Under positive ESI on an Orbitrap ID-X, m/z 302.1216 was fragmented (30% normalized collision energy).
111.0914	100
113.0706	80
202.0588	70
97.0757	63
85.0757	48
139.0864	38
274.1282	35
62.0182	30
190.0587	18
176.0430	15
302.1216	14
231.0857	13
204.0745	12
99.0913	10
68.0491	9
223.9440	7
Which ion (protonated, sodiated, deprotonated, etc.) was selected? [M+H]+
Molecular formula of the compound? C12H14F3N5O
Suggested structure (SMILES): O=C1CN(C2CN(c3nccc(C(F)(F)F)n3)C2)CCN1
